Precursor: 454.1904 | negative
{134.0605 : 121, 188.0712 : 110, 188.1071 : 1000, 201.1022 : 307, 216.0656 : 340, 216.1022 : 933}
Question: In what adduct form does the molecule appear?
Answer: [M+Cl]-
Question: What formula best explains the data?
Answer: C25H29N3O3
Question: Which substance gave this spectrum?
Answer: 1-(3-CYCLOBUTANEAMIDOPHENYL)-5-OXO-N-[4-(PROPAN-2-YL)PHENYL]PYRROLIDINE-3-CARBOXAMIDE
Question: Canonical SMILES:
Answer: CC(C)c1ccc(NC(=O)C2CC(=O)N(c3cccc(NC(=O)C4CCC4)c3)C2)cc1
Question: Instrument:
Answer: Orbitrap ID-X
Question: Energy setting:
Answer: NCE 60
